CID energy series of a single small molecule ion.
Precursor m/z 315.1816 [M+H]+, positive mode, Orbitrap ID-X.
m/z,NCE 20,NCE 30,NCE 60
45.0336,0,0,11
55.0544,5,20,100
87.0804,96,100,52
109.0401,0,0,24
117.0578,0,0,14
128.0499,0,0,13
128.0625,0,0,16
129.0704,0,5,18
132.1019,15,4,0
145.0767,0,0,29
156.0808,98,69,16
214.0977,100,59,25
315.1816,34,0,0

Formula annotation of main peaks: 132.1019 C6H14NO2+; 117.0578 C8H7N+; 87.0804 C5H11O+; 55.0544 C4H7+; 45.0336 C2H5O+. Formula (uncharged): C17H22N4O2. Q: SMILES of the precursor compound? COCC(C)(C)C(=O)N1CCc2c(nnn2-c2ccccc2)C1.
